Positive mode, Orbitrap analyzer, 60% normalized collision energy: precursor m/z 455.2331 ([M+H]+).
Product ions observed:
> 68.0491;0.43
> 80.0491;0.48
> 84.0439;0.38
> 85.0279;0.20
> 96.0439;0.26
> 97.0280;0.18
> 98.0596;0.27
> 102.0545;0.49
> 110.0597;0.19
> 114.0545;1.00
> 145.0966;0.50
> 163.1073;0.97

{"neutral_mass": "454.2275", "formula": "C17H34N4O10", "np_class": "Carbohydrates > Polyols > Amino cyclitols", "smiles": "NCC1OC(OC2C(N)CC(N)C(O)C2OC2OC(CO)C(O)C2O)C(N)C(O)C1O", "name": "ribostamycin", "reported_from": "Streptomyces ribosidificus, Streptomyces fradiae"}
